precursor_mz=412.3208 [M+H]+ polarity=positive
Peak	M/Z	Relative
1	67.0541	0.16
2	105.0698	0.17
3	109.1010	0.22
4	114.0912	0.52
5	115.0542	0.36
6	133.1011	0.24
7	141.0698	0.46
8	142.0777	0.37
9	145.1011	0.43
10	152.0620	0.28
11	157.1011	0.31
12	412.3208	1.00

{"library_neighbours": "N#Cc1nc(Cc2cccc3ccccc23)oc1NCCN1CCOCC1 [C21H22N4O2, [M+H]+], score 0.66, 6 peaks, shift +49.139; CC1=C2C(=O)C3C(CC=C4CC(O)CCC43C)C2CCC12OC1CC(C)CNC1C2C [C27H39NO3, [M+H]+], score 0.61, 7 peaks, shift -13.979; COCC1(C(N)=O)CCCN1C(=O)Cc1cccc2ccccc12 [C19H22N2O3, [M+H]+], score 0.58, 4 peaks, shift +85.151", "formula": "C27H41NO2", "fragments": "145.1011 C11H13+; 141.0698 C11H9+; 114.0912 C6H12NO+", "name": "Cyclopamine", "smiles": "CC1=C2CC3C(CC=C4CC(O)CCC43C)C2CCC12OC1CC(C)CNC1C2C", "reported_from": "Veratrum dahuricum, Veratrum californicum, Veratrum grandiflorum", "instrument": "Orbitrap ID-X, MSn scans merged into one pseudo-MS2", "collision_energy": "merged NCE 20/40/45/60"}
